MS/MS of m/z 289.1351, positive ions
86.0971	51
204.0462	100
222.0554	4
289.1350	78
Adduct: [M+H]+
Formula: C16H17FN2O2
Fragments: 222.0554 C14H8NO2+; 204.0462 C11H7FNO2+; 86.0971 C5H12N+
Neutral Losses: C5H11N (piperidine) to 204.0462
Groups: amide; benzene ring; pyridine; piperidine; aryl fluoride
Smiles: Cc1cc(F)cc2c(=O)c(C(=O)N3CCCCC3)c[nH]c12
Instrument: Bruker timsTOF Pro 2
Collision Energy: 20 eV
Ccs: 164.6
